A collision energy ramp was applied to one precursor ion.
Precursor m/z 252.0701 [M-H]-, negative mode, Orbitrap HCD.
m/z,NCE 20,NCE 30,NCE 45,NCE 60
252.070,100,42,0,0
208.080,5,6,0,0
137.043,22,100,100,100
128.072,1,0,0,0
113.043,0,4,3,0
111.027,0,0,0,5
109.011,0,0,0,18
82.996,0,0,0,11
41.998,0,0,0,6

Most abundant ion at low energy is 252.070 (C12H14NO3S-); at high energy it is 137.043 (C8H9S-).
{"fragments": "137.043 C8H9S-; 109.011 C6H5S-; 82.996 C4H3S-", "formula": "C12H15NO3S", "smiles": "CC(NC(=O)c1csc2c1CCCC2)C(=O)O"}
